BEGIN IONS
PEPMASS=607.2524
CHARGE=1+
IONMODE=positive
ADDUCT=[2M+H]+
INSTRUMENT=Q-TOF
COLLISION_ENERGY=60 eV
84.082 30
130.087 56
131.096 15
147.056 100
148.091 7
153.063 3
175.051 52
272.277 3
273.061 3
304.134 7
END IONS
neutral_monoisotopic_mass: 303.1219
Formula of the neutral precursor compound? C15H17N3O4
Peak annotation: 175.051 C9H7N2O2+, 147.056 C8H7N2O+, 131.096 C6H13NO2+, 130.087 C6H12NO2+, 84.082 C5H10N+
Fingerprint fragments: 84.082 = tetrahydropyridinium (piperidine type)
Identify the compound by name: 1-[2-(2-oxo-2,3-dihydro-1H-1,3-benzodiazol-1-yl)acetyl]piperidine-3-carboxylic acid
Give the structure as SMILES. O=C(O)C1CCCN(C(=O)Cn2c(=O)[nH]c3ccccc32)C1
